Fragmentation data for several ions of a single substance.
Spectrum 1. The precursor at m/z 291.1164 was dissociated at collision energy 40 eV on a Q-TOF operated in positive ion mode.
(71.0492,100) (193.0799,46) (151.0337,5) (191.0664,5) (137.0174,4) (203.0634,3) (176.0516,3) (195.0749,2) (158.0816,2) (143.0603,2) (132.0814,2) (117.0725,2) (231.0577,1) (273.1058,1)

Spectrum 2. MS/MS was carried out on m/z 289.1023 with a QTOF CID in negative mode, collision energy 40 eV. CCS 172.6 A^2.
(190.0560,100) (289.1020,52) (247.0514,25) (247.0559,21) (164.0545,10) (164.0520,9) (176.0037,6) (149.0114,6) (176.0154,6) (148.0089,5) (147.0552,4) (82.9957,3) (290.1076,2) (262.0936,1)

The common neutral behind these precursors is 290.1091 from 291.1164 as [M+H]+; 290.1096 from 289.1023 as [M-H]-.
Q: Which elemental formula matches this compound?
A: C15H18N2O2S
Q: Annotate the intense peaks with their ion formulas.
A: from the [M-H]- precursor, 190.0560 C10H10N2S-; 176.0037 C8H4N2OS-; 164.0545 C9H10NS-; 148.0089 C7H4N2S-
Q: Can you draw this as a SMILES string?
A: CC1CCc2c(sc(NC(=O)C3CCCO3)c2C#N)C1
